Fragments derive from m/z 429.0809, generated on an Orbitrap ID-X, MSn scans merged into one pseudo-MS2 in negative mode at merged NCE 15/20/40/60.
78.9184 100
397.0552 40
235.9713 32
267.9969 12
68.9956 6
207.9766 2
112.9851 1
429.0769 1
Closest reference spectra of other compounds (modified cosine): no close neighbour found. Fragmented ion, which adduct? [M-H]-. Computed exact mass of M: 430.0892. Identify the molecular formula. C21H23BrN2O3. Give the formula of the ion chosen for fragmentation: C21H22BrN2O3-. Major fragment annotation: 397.0552 C20H18BrN2O2-; 267.9969 C11H11BrNO2-; 235.9713 C10H7BrNO-; 78.9184 Br-. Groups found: amide, methoxy, carbamate, benzene ring, aryl bromide. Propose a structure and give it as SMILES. COC(=O)N1CCc2ccc(Br)cc2C1C(=O)Nc1c(C)cc(C)cc1C.
